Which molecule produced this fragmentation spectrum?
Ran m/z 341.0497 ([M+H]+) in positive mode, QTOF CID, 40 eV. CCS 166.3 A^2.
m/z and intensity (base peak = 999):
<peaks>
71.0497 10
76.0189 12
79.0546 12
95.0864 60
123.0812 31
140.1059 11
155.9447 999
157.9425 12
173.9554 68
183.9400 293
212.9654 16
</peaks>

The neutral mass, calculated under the [M+H]+ assumption, is 341.0497 - 1.0073 = 340.0424 Da.
The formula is C14H17BrN2O3 (+0.5 ppm, RDBE 7).
Identify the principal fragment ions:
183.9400 C6H3BrNO+, loss of C8H15NO2
155.9447 C5H3BrN+, loss of C9H15NO3
123.0812 C8H11O+, loss of C6H7BrN2O2
95.0864 C7H11+, loss of C7H7BrN2O3
Suggested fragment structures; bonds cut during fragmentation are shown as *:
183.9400 *C(=O)c1ccc(Br)cn1
155.9447 *c1ccc(Br)cn1
Solution: 3-[1-(5-bromopyridine-2-carbonyl)piperidin-2-yl]propanoic acid (C14H17BrN2O3), SMILES O=C(O)CCC1CCCCN1C(=O)c1ccc(Br)cn1.
